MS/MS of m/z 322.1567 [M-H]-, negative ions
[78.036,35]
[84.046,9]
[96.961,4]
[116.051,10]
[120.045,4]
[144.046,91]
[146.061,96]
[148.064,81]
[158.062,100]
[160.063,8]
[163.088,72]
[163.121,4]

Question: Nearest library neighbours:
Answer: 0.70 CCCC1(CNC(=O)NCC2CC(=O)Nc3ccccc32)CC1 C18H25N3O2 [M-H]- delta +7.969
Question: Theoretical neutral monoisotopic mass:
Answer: 323.1634
Question: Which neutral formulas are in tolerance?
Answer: C19H21N3O2 (+1.9 ppm), C9H19F2N9O2 (+3.1 ppm), C13H23F2N3O4 (-5.2 ppm), C12H18FN9O (+6.6 ppm), C13H26ClN3O4 (+8.6 ppm); 27 CHNOPSFCl formulas within 10 ppm
Question: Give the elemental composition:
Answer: C19H21N3O2
Question: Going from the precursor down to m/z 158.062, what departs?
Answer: C9H12N2O
Question: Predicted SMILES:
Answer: CC(NC(=O)CCC1Cc2ccccc2NC1=O)c1ccncc1
Question: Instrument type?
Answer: Bruker timsTOF Pro 2
Question: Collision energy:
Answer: 40 eV
Question: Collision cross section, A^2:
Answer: 180.8
